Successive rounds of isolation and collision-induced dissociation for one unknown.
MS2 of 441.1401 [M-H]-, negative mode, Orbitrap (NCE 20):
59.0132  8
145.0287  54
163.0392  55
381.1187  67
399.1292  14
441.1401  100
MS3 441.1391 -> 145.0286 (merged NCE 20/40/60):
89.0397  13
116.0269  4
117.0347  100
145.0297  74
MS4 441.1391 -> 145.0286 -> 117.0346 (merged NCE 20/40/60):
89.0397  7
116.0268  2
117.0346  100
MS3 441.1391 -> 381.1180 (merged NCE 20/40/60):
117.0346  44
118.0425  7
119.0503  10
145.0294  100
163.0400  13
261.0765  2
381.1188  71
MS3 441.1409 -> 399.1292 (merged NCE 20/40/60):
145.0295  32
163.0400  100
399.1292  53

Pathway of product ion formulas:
C20H25O11- -(C11H20O9)-> C9H5O2- -(CO)-> C8H5O-
C20H25O11- -(C2H4O2)-> C18H21O9-
C20H25O11- -(C2H2O)-> C18H23O10-
Q: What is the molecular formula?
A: C20H26O11
Q: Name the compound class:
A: Glycerolipids
Q: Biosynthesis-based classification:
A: Shikimates and Phenylpropanoids; Phenylpropanoids (C6-C3); Cinnamic acids and derivatives
Q: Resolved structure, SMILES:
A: CC(=O)OCC(COC(=O)C=Cc1ccc(O)cc1)OC1OC(CO)C(O)C(O)C1O
Q: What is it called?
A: Regaloside B
Q: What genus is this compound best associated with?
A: Lilium
